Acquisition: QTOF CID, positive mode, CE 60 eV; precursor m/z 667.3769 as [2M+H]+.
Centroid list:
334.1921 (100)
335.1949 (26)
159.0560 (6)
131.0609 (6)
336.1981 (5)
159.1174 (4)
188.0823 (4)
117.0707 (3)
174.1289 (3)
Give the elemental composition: C21H23N3O. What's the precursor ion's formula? C42H47N6O2+. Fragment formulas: 334.1921 C21H24N3O+; 159.0560 C9H7N2O+; 131.0609 C8H7N2+. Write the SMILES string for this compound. CC1(C)C(c2ccccc2)CCN1C(=O)Cc1c[nH]c2ncccc12.
